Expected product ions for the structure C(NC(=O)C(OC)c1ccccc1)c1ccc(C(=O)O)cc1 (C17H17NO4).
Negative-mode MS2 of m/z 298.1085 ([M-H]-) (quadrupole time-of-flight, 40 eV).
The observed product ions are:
131.037 100 C8H5NO-
164.071 34 C9H10NO2-
117.033 32 C8H5O-
254.119 18 C16H16NO2-
104.050 13 C7H6N-
116.051 11 C8H6N-
192.081 7 C14H10N-
222.092 5 C15H12NO-
144.045 2 C9H6NO-
102.034 2 C7H4N-
